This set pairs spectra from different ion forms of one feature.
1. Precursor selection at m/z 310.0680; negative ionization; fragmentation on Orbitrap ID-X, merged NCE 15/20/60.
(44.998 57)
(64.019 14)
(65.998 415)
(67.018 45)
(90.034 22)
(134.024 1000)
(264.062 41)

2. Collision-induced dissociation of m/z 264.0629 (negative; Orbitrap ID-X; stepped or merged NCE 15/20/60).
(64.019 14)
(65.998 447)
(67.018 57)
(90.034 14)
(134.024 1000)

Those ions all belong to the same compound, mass 265.0698 from 310.0680 as [M+HCOO]-, 265.0702 from 264.0629 as [M-H]-.
formula: C11H11N3O5
fragments: from the [M+HCOO]- precursor, 264.062 C11H10N3O5-, 134.024 C7H4NO2-, 67.018 C4H3O-, 65.998 C3NO-
smiles: NC(=O)C(O)CNC(=O)c1cc(-c2ccco2)on1
